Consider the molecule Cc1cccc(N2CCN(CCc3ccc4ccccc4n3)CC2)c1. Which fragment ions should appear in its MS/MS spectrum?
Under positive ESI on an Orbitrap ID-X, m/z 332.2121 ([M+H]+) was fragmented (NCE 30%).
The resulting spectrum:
Large (above 30% of base peak): 189.139 [C12H17N2+]
Medium (5-30%): 70.065 [C4H8N+] 146.096 [C10H12N+]
